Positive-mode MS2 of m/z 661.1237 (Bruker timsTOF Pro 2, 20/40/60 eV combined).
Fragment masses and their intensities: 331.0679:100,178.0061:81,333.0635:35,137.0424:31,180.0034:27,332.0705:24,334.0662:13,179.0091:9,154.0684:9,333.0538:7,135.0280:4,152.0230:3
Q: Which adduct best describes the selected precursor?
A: [2M+H]+
Q: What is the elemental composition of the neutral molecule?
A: C17H15ClN2OS
Q: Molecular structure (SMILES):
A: O=C(c1[nH]c2ccccc2c1Cl)N1CC(Cc2ccsc2)C1
